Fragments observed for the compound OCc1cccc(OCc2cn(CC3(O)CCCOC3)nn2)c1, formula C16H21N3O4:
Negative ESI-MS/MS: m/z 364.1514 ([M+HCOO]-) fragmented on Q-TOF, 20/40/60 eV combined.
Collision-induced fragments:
strong (>30%): 318.145 [C16H20N3O4-] 204.078 [C10H10N3O2-] 123.045 [C7H7O2-]
medium (5-30%): 364.151
weak (<5%): 314.137 149.060 99.044 [C5H7O2-] 93.033 [C6H5O-]
